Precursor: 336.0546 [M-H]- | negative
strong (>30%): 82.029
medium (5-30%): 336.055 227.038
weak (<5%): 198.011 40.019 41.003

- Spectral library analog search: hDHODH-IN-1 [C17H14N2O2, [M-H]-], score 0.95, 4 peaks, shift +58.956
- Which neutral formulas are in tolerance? C11H12ClN9S (-1.8 ppm), C8H18ClF2N5OS2 (+2.8 ppm), C15H13ClFN3O3 (-3.2 ppm), C13H12ClF4N3O (+4.1 ppm); 45 CHNOPSFCl formulas within 5 ppm
- Which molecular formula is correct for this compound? C15H13ClFN3O3
- Note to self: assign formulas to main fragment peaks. 82.029 C4H4NO-
- Top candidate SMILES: Cc1cc(C(=O)N2CC(C(=O)Nc3ccc(F)c(Cl)c3)C2)no1
- Which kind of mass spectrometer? Orbitrap ID-X
- Collision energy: merged NCE 20/30/60
